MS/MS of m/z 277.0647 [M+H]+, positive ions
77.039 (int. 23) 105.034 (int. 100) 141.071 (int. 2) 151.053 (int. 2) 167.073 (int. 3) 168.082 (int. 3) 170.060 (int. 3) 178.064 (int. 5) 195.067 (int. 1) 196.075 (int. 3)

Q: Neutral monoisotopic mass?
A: 276.0569
Q: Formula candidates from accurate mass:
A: C13H12N2O3S (+2.0 ppm), C11H14F2N2S2 (+2.8 ppm), C10H19ClF2S2 (-3.8 ppm), C10H10F6O2 (-3.9 ppm), C14H5FN6 (+5.3 ppm); 48 CHNOPSFCl formulas within 10 ppm
Q: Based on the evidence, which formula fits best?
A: C13H12N2O3S
Q: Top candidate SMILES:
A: NS(=O)(=O)c1cccc(NC(=O)c2ccccc2)c1
Q: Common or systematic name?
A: N-(3-sulfamoylphenyl)benzamide
Q: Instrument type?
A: Bruker timsTOF Pro 2
Q: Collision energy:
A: 40 eV
Q: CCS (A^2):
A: 166.3
